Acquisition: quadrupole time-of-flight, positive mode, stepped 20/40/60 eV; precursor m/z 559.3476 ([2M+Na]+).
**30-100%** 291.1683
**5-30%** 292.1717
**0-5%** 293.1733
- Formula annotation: C14H24N2O3
- What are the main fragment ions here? 291.1683 C14H24N2NaO3+
